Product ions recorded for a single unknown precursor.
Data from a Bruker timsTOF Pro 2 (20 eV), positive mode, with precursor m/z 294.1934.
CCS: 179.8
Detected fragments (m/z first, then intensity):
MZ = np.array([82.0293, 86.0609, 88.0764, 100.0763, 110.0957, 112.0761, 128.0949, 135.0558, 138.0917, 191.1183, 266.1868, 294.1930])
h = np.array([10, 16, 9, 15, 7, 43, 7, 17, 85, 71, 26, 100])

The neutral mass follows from [M+H]+ as 294.1934 - 1.0073 = 293.1861 Da.
Entry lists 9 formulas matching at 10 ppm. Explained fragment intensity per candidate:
C11H24FN5O3 -0.7 ppm, 40%
C12H28N3O3P -2.4 ppm, 40%
C14H23N5O2 +3.2 ppm, 100%
C9H24ClN9 +6.2 ppm, 64%
C9H21F2N9 -9.1 ppm, 86%
The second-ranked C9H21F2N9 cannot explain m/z 86.0609, whereas C14H23N5O2 assigns it as C4H8NO+.
On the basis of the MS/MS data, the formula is C14H23N5O2 (+3.2 ppm; 6 rings and double bonds).
Taking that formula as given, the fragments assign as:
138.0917 C8H12NO+, loss of C6H12N4O
112.0761 C6H10NO+, loss of C8H14N4O
88.0764 C4H10NO+, loss of C10H14N4O
86.0609 C4H8NO+, loss of C10H16N4O
82.0293 C4H4NO+, loss of C10H20N4O
For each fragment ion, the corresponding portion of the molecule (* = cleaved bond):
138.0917 *Cc1coc(C(C)(C)C)n1
88.0764 *CN(C)CCO
86.0609 *CN(C)CCO
82.0293 *Cc1coc(*)n1
The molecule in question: 2-[({1-[(2-tert-butyl-1,3-oxazol-4-yl)methyl]-1H-1,2,3-triazol-4-yl}methyl)(methyl)amino]ethan-1-ol (C14H23N5O2), SMILES CN(CCO)Cc1cn(Cc2coc(C(C)(C)C)n2)nn1.
